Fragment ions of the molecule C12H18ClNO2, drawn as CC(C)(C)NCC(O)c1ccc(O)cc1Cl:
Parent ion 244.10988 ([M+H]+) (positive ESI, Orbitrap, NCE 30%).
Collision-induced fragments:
strong (>30%): 170.03687
medium (5-30%): 57.06971 134.05998
